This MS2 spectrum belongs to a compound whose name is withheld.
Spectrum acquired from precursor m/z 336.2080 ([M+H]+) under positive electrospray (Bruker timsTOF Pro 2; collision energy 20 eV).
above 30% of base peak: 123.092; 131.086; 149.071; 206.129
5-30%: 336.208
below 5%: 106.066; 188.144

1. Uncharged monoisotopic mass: 335.1998
2. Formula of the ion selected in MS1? C21H26N3O+
3. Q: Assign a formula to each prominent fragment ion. 206.129 C11H16N3O+; 149.071 C8H9N2O+; 131.086 C10H11+; 123.092 C7H11N2+; 106.066 C7H8N+
4. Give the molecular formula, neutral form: C21H25N3O
5. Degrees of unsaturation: 11
6. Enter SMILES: c12ccccc1C(N(C(=O)NCc1cccc(C)n1)C1CC1)CCC2
